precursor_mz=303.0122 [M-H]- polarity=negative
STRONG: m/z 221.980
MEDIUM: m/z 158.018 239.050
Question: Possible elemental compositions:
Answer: C10H10ClFN4O2S (-0.7 ppm), C7H8ClF3N4O4 (+2.8 ppm), C9H8N2O10 (+5.2 ppm), C11H5FN6O2S (+5.3 ppm), C16H5FN4S (-8.0 ppm); 75 CHNOPSFCl formulas within 10 ppm
Question: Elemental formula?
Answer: C10H10ClFN4O2S
Question: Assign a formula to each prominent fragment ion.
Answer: 221.980 C7H6ClFNO2S-
Question: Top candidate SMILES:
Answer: Clc1cc(F)cc(S(=O)(=O)N(C)Cc2nnc[nH]2)c1
Question: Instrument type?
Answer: Bruker timsTOF Pro 2
Question: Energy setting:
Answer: 20 eV
Question: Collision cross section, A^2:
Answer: 167.7
